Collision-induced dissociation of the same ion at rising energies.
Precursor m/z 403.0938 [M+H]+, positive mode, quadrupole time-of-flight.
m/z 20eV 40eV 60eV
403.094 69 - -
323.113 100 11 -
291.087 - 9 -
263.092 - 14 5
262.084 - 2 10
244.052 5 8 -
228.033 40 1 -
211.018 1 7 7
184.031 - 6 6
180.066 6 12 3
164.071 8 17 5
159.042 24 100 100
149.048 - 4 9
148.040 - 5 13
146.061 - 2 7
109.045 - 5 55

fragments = 262.084 C15H11F3N+, 228.033 C9H10NO4S+, 159.042 C8H6F3+, 109.045 C7H6F+
formula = C17H17F3N2O4S
smiles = COC(=O)c1cc(S(N)(=O)=O)ccc1N(C)Cc1ccccc1C(F)(F)F
name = methyl 2-[methyl({[2-(trifluoromethyl)phenyl]methyl})amino]-5-sulfamoylbenzoate
